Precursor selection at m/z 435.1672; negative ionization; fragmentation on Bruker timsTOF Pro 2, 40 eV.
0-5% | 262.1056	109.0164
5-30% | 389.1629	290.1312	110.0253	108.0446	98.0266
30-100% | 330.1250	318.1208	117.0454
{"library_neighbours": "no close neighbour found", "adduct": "[M+HCOO]-", "candidate_formulas": "C22H22N4O3 (-0.5 ppm), C12H20F2N10O3 (+0.5 ppm), C16H27ClF4N2O2 (-1.8 ppm), C19H23FN4O4 (-3.4 ppm), C14H31O10P (+9.0 ppm); 112 CHNOPSFCl formulas within 10 ppm", "formula": "C22H22N4O3", "smiles": "O=C(CC1CCC(=O)NC1=O)NCc1cccc(Cn2cnc3ccccc32)c1", "name": "N-({3-[(1H-1,3-benzodiazol-1-yl)methyl]phenyl}methyl)-2-(2,6-dioxopiperidin-3-yl)acetamide"}
